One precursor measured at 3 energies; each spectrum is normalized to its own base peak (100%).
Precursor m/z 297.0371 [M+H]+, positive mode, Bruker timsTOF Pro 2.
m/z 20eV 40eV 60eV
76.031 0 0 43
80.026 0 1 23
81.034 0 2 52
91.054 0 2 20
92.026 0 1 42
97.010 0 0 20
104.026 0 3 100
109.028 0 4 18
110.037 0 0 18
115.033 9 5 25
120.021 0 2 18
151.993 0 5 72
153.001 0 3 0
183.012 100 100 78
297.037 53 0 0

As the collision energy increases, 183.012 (C8H7O3S+) gives way to 104.026 (C7H4O+) as the dominant ion.
Question: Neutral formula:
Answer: C12H12N2O3S2
Question: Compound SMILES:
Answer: Cn1ccsc1=NC(=O)c1ccccc1S(C)(=O)=O
